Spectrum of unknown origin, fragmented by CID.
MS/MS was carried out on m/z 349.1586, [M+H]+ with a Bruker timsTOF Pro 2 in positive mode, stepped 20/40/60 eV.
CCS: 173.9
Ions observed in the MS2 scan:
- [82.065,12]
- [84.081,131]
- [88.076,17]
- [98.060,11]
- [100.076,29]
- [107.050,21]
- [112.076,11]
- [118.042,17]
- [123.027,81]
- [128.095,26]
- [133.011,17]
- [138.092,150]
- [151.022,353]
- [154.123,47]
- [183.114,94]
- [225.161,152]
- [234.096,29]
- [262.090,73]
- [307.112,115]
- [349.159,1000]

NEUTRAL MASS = 348.1508
PRECURSOR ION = C18H25N2O3S+
FRAGMENTS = 225.161 C12H21N2O2+, 151.022 C8H7OS+, 138.092 C8H12NO+
DIAGNOSTIC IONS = 100.076 = methylene-morpholinium
FORMULA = C18H24N2O3S
RDBE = 8
GROUPS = amide; tertiary amine; thioether; benzene ring; morpholine; pyrrolidine
SMILES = CC1CN(C(=O)C2CSc3ccccc3O2)CC1N1CCOCC1
